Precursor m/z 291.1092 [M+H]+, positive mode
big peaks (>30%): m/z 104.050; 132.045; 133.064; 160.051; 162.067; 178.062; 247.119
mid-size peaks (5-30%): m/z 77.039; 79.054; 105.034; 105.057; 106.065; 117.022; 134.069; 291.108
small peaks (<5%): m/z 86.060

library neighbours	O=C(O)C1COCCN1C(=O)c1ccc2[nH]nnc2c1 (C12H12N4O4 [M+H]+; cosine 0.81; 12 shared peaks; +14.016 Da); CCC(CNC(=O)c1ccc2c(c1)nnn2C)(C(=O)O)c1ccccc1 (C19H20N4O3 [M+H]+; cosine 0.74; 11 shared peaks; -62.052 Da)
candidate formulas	C13H14N4O4 (+1.4 ppm), C7H20Cl2N6O2 (-1.9 ppm), C10H15FN4O5 (-2.5 ppm), C8H20F2N4OS2 (-9.4 ppm), C11H13F3N4O2 (+9.9 ppm); 36 CHNOPSFCl formulas within 10 ppm
formula	C13H14N4O4
fragments	247.119 C12H15N4O2+; 162.067 C8H8N3O+; 160.051 C8H6N3O+; 105.034 C7H5O+; 77.039 C6H5+
neutral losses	CO2 (carbon dioxide) to 247.119
diagnostic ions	105.034 = benzoyl, 77.039 = phenyl
smiles	Cn1nnc2cc(C(=O)N3CCOCC3C(=O)O)ccc21
name	4-(1-methyl-1H-1,2,3-benzotriazole-5-carbonyl)morpholine-3-carboxylic acid
instrument	Bruker timsTOF Pro 2
collision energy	40 eV
ccs	168.7
